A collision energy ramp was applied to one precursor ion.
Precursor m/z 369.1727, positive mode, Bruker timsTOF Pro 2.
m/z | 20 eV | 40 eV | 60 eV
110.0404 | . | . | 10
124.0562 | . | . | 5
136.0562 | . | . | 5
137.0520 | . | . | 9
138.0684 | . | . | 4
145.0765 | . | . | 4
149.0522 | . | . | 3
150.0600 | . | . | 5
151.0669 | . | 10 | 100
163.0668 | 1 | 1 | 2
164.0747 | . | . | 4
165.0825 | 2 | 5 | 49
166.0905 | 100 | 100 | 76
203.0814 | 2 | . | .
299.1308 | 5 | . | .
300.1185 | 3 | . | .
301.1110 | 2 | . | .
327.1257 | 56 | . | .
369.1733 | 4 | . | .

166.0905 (C9H11FN2+) dominates at low energy and 151.0669 (C8H8FN2+) at high energy.
Adduct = [M+H]+
Formula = C20H21FN4O2
Smiles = Cc1cc(C(=O)N2CCN(C)c3cc(F)ccc32)c2c(C(C)C)noc2n1
